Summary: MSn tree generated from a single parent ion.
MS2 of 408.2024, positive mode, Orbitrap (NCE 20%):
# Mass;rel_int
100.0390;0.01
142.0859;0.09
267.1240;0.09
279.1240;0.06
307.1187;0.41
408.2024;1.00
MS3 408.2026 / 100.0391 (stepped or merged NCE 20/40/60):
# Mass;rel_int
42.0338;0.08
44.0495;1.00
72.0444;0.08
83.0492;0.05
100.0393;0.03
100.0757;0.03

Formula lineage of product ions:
C22H26N5O3+, minus C18H20N4O gives C4H6NO2+
Adduct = [M+H]+
Formula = C22H25N5O3
Smiles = Cc1cc(C)n(-c2nc(-c3ccccc3)cc(=O)n2CC(=O)NCC2CCCO2)n1
